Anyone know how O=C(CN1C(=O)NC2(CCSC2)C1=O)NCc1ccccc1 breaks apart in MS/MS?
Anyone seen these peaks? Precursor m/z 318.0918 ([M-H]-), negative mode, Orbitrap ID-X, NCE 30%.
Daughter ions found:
**abundant [above 30% of base peak]** 272.103 [C14H14N3O3-] 318.091 [C15H16N3O3S-]
**less abundant [5-30%]** 41.998 [CNO-] 85.012 [C4H5S-] 139.051 [C6H7N2O2-] 168.012 [C7H6NO2S-] 185.039 [C7H9N2O2S-] 189.067 [C10H9N2O2-] 275.085 [C14H15N2O2S-]
**low abundance [below 5%]** 128.018 [C5H6NOS-] 161.072 [C9H9N2O-] 165.030 [C7H5N2O3-] 171.023 [C6H7N2O2S-] 271.095 [C14H13N3O3-] 290.060 [C13H12N3O3S-]
